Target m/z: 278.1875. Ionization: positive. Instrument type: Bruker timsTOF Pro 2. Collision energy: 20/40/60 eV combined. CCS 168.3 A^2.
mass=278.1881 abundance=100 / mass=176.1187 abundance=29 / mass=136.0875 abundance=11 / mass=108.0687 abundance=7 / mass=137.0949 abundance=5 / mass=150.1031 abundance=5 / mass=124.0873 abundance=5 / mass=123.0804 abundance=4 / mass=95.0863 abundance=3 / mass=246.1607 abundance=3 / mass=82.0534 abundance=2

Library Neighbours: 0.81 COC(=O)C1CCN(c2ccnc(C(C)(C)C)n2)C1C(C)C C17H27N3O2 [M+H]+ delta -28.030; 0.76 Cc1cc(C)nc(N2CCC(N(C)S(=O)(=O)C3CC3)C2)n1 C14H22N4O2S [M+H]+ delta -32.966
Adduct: [M+H]+
Candidate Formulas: C13H28NO3P (-1.6 ppm), C8H23N9S (+1.8 ppm), C15H23N3O2 (+4.3 ppm); 9 CHNOPSFCl formulas within 10 ppm
Formula: C15H23N3O2
Fragments: 176.1187 C10H14N3+; 136.0875 C7H10N3+; 108.0687 C6H8N2+
Name: methyl (2S,3S)-1-(2,6-dimethylpyrimidin-4-yl)-2-(propan-2-yl)pyrrolidine-3-carboxylate
Smiles: COC(=O)C1CCN(c2cc(C)nc(C)n2)C1C(C)C
